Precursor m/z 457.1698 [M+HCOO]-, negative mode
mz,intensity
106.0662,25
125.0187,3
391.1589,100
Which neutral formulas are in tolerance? C19H23F3N4O3 (-1.5 ppm), C20H27F2N2O3P (-2.8 ppm), C14H30Cl2N8S (+6.0 ppm), C21H30Cl2N2O2 (+7.7 ppm); 138 CHNOPSFCl formulas within 10 ppm. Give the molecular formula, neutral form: C19H23F3N4O3. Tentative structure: COC1(c2nc(CC(F)(F)F)no2)CCN(CC(=O)Nc2cccc(C)c2)CC1. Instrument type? Bruker timsTOF Pro 2. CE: 20/40/60 eV combined. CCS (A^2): 207.5.
